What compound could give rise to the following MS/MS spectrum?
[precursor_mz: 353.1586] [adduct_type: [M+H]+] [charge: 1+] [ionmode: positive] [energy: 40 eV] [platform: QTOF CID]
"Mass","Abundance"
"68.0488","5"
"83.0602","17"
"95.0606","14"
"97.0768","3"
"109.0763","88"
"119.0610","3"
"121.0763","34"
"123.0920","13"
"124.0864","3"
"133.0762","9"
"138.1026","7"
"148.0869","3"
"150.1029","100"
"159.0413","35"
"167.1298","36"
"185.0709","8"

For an [M+H]+ ion, the uncharged species has mass 353.1586 - 1.0073 = 352.1513 Da.
Of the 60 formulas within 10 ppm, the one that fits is C17H19F3N4O (+0.6 ppm, RDBE 9).
Subformula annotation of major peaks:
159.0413 C8H6F3+, loss of C9H14N4O
150.1029 C8H12N3+, loss of C9H8F3NO
121.0763 C7H9N2+, loss of C10H11F3N2O
109.0763 C6H9N2+, loss of C11H11F3N2O
83.0602 C4H7N2+, loss of C13H13F3N2O
Substructures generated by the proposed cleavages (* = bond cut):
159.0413 *Cc1ccccc1C(F)(F)F
109.0763 *CC(*)c1cn(C)cn1
83.0602 *c1cn(C)cn1
Formula C17H19F3N4O - structure Cn1cnc(C2CN(C(=O)Cc3ccccc3C(F)(F)F)CC2N)c1.
